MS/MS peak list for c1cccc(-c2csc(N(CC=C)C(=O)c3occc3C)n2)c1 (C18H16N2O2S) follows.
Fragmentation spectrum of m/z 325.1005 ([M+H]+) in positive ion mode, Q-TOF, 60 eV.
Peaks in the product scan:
109.0291[100]  91.0549[12]  134.0197[7]  81.0338[6]  135.0265[6]  203.0281[5]  148.0226[2]
